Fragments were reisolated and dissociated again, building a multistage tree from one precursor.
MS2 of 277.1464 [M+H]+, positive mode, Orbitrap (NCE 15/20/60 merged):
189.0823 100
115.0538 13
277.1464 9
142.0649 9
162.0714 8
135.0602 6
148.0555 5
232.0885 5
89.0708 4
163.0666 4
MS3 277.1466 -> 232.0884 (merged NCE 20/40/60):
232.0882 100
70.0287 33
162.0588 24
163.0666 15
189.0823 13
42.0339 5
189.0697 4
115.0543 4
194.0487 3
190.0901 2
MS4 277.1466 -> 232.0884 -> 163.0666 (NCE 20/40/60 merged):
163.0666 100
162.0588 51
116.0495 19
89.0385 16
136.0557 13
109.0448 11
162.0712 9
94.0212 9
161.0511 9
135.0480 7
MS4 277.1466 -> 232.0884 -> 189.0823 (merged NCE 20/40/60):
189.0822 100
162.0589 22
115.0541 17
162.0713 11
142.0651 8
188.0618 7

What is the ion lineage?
C14H18FN4O+ -(C2H7N)-> C12H11FN3O+ -(C3H3NO)-> C9H8FN2+
C14H18FN4O+ -(C2H7N)-> C12H11FN3O+ -(CHNO)-> C11H10FN2+
FORMULA	C14H17FN4O
SMILES	CCNC(=O)NC(C)c1ccc(-n2cccn2)c(F)c1
